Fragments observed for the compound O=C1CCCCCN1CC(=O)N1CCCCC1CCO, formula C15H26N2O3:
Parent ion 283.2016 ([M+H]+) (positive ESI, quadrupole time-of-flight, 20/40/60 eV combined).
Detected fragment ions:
STRONG (>30%): [283.2021 [C15H27N2O3+],154.0871 [C8H12NO2+],126.0925 [C7H12NO+],98.0972 [C6H12N+],112.1131 [C7H14N+]]
MEDIUM (5-30%): [130.1239 [C7H16NO+],84.0812 [C5H10N+],265.1919 [C15H25N2O2+]]
WEAK (<5%): [81.0703 [C6H9+],70.0655 [C4H8N+]]
Collision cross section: 163.5
